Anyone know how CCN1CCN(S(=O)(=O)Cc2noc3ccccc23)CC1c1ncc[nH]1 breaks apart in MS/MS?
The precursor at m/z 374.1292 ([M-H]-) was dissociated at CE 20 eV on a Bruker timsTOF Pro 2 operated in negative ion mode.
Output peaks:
93.0447  14 (C5H5N2-); 118.0300  14 (C7H4NO-); 130.0303  89 (C8H4NO-); 179.1298  100 (C9H15N4-); 180.1413  5; 210.0695  7 (C9H12N3OS-); 266.1014  4; 310.1661  55
Ion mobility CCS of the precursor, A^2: 193.6
